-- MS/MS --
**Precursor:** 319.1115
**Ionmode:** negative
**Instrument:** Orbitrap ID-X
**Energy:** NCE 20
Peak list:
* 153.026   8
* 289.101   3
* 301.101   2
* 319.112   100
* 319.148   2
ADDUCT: [M-H]-
FORMULA: C14H14F2N6O
FRAGMENTS: 289.101 C13H11F2N6-
SMILES: Cn1ncc2c(NCCO)nc(Nc3ccc(F)c(F)c3)nc21
NAME: 2-((6-((3,4-difluorophenyl)amino)-1-methyl-1H-pyrazolo[3,4-d]pyrimidin-4-yl)amino)ethanol
